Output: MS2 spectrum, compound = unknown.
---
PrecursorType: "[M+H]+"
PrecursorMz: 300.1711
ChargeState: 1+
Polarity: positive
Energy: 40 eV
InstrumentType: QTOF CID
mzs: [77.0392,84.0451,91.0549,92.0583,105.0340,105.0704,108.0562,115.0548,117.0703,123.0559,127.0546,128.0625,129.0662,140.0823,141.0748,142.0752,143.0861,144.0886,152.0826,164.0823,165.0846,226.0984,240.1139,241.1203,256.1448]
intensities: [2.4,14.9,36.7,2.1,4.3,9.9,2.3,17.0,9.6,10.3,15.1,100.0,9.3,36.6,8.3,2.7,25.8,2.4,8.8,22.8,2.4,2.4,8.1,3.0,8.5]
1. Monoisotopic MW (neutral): 299.1634
2. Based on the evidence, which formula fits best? C17H21N3O2
3. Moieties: alcohol; methoxy; aniline nitrogen; benzene ring; pyrimidine
4. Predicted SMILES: COc1cc(C)nc(NCC2(c3ccccc3)CC(O)C2)n1
